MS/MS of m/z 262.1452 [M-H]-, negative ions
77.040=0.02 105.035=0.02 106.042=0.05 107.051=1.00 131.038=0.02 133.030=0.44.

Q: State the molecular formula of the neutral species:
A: C15H21NO3
Q: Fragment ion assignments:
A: 133.030 C8H5O2-; 107.051 C7H7O-; 106.042 C7H6O-
Q: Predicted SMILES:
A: O=C(Cc1ccccc1O)NCC1(O)CCCCC1
Q: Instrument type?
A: Bruker timsTOF Pro 2
Q: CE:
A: 40 eV
Q: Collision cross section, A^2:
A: 159.0
